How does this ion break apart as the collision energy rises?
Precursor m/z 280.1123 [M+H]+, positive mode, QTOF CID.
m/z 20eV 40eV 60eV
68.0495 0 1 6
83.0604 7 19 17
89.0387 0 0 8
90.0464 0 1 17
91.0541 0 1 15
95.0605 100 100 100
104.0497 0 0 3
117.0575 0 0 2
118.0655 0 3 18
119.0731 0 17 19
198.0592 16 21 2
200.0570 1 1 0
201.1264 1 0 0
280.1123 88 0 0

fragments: 198.0592 C9H12NO2S+, 119.0731 C8H9N+, 118.0655 C8H8N+, 95.0605 C5H7N2+, 91.0541 C7H7+, 90.0464 C7H6+, 83.0604 C4H7N2+
formula: C13H17N3O2S
smiles: Cc1ccc(NCc2ccnn2C)cc1S(C)(=O)=O
